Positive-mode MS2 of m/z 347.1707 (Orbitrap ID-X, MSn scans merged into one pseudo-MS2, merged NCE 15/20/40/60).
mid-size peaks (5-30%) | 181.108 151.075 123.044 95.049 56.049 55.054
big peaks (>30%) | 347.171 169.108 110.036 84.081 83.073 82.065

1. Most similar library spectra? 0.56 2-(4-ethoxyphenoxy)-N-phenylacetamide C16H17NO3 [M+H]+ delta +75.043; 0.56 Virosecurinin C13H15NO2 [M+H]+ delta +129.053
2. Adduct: [M+H]+
3. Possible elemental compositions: C15H30ClF2O2P (-1.7 ppm), C16H26O8 (+1.9 ppm), C17H22N4O4 (-2.0 ppm), C8H21F3N10S (+3.1 ppm), C16H25F2N2O2P (+3.6 ppm); 28 CHNOPSFCl formulas within 5 ppm
4. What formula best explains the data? C17H22N4O4
5. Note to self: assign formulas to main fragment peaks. 169.108 C7H13N4O+; 84.081 C5H10N+; 82.065 C5H8N+
6. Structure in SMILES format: CCOc1ccc(OCC(=O)N2CCC(n3cn[nH]c3=O)CC2)cc1
